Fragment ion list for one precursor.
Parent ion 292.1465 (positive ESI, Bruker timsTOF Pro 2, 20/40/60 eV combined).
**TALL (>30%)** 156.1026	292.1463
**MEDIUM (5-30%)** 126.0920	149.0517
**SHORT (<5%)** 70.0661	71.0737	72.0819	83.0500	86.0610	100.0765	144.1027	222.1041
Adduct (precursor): [M+H]+
Elemental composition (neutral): C15H18FN3O2
Best-matching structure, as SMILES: Fc1cccc2[nH]c(CN3CCOC4(CCOC4)C3)nc12
